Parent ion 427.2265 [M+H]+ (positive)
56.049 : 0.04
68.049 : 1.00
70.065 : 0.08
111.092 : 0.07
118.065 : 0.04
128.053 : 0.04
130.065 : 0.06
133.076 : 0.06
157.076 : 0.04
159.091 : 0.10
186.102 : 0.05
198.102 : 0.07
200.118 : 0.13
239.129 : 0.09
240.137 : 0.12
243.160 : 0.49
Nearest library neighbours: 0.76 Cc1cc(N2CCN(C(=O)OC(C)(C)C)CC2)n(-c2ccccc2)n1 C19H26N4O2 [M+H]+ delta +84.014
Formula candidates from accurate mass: C14H34N8O3S2 (-0.7 ppm), C20H32FN4O3P (-0.9 ppm), C22H30N6OS (-2.2 ppm), C15H35N6O4PS (+3.3 ppm); 53 CHNOPSFCl formulas within 5 ppm
So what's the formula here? C22H30N6OS
State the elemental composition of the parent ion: C22H31N6OS+
Diagnostic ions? 70.065 = pyrrolinium (proline/pyrrolidine immonium)
Index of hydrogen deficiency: 11
Class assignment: Carboxylic acids and derivatives / Amino acids, peptides, and analogues
Detected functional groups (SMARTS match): amide, secondary amine, tertiary amine, thioether, benzene ring, piperazine, pyrrolidine
Canonical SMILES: N1(c2cc(C)nn2-c2ccccc2)CCN(C2CNC(C(=O)N3CCSC3)C2)CC1
Name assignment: Teneligliptin
MS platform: Orbitrap ID-X
Which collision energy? NCE 60%
